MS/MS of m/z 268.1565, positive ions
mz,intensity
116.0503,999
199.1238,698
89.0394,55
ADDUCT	[M+H]+
FORMULA	C15H17N5
FRAGMENTS	199.1238 C13H15N2+, 116.0503 C8H6N+, 89.0394 C7H5+
SMILES	N#Cc1cccc(CN2CCCCC2c2nnc[nH]2)c1
NAME	3-{[2-(4H-1,2,4-triazol-3-yl)piperidin-1-yl]methyl}benzonitrile
INSTRUMENT	Bruker timsTOF Pro 2
COLLISION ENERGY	40 eV
CCS	165.8
